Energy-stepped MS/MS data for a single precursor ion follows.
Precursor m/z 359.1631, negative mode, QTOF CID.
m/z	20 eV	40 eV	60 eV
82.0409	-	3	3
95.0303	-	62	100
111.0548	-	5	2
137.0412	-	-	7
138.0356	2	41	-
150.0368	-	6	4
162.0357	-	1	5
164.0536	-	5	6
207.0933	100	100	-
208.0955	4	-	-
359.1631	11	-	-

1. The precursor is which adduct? [M-H]-
2. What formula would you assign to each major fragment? 138.0356 C7H5FNO-, 95.0303 C6H4F-
3. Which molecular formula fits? C17H21FN6O2
4. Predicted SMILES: CC(NC(=O)N1CCN(C(=O)c2ccc(F)cc2)CC1)c1ncnn1C
